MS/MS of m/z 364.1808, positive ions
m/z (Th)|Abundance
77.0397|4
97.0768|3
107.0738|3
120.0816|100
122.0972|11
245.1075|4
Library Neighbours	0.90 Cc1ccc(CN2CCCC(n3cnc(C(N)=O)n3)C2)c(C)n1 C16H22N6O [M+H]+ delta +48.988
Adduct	[M+H]+
Neutral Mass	363.1729
Formula	C17H25N5O2S
Fragments	122.0972 C8H12N+; 120.0816 C8H10N+; 77.0397 C6H5+
Smiles	Cc1ccc(CN2CCN(S(=O)(=O)c3cn(C)c(C)n3)CC2)c(C)n1
Instrument	Bruker timsTOF Pro 2
Collision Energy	40 eV
Ccs	185.7
